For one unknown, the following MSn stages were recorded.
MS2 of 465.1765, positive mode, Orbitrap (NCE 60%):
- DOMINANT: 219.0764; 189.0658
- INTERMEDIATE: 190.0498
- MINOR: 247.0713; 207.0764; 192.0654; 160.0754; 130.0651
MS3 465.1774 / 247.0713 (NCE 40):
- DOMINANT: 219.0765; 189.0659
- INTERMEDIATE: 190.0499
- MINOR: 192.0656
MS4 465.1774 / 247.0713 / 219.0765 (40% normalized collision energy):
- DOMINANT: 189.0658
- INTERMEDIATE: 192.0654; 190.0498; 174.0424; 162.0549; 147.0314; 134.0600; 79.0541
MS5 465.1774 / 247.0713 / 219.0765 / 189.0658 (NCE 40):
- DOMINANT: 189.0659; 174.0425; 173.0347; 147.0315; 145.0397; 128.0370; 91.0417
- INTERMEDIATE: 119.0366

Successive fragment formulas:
C24H25N4O6+, minus C12H14N2O2 gives C12H11N2O4+, minus CO gives C11H11N2O3+, minus CH2O gives C10H9N2O2+
Selected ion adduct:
[M+H]+
Assigned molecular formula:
C24H24N4O6
State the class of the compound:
Organic acids and derivatives / Carboxylic acids and derivatives
Putative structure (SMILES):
COC(=O)C(Cc1c[nH]c2ccccc12)NC(=O)Cn1cnc2cc(OC)c(OC)cc2c1=O
